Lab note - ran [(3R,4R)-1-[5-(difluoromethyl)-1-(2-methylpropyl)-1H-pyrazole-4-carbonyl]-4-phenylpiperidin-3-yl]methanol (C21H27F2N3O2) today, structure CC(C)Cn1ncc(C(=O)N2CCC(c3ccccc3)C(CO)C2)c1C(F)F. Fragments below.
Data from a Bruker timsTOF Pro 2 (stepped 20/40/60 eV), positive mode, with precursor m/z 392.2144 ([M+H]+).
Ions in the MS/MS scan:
- 145.021 | 100 (C5H3F2N2O+)
- 392.215 | 55 (C21H28F2N3O2+)
- 201.084 | 39 (C9H11F2N2O+)
- 372.208 | 28 (C21H27FN3O2+)
- 127.031 | 8 (C5H4FN2O+)
- 125.015 | 5 (C5H2FN2O+)
- 374.206 | 5 (C21H26F2N3O+)
- 352.202 | 4 (C21H26N3O2+)
- 183.093 | 4 (C9H12FN2O+)
- 174.128 | 3 (C12H16N+)
- 123.019 | 3
